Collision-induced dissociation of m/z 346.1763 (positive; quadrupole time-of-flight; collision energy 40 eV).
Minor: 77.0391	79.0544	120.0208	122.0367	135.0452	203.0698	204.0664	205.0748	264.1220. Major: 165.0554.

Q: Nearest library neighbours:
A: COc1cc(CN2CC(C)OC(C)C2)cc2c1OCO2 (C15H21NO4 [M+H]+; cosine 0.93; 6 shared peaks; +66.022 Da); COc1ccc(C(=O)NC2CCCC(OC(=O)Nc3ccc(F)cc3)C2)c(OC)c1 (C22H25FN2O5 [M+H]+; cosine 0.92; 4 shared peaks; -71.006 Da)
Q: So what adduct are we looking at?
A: [M+H]+
Q: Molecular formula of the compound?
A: C18H23N3O4
Q: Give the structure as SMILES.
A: O1COc2cc(CNC3CCCOC3c3cnn(C)c3)cc(OC)c21
